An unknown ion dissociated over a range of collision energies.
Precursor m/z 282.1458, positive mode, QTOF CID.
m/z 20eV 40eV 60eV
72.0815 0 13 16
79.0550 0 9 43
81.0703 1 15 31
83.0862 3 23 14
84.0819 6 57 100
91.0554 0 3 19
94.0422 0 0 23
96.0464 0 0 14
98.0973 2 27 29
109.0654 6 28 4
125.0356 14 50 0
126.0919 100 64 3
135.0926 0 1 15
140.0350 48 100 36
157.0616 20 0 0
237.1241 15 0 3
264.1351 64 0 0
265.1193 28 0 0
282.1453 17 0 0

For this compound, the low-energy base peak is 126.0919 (C7H12NO+) and the high-energy base peak is 84.0819 (C5H10N+).
{"adduct": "[M+H]+", "fragments": "265.1193 C13H17N2O4+; 264.1351 C13H18N3O3+; 237.1241 C12H17N2O3+; 157.0616 C6H9N2O3+; 140.0350 C6H6NO3+; 135.0926 C8H11N2+; 126.0919 C7H12NO+; 125.0356 C5H5N2O2+", "formula": "C13H19N3O4", "smiles": "COCc1nc(C(=O)NC2CCC(=O)NC2(C)C)co1"}
